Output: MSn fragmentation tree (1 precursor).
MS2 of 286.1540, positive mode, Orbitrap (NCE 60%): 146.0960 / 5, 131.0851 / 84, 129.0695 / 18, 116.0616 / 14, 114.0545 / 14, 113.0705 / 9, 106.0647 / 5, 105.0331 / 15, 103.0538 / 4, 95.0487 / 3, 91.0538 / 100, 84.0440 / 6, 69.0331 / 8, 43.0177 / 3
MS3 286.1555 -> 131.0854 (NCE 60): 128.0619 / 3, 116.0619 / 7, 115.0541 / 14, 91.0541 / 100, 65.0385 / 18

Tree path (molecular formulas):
C16H20N3O2+ -(C6H9N3O2)-> C10H11+
adduct: [M+H]+
formula: C16H19N3O2
smiles: Cc1cc(CNC(=O)N2CCCC2c2ccccc2)no1
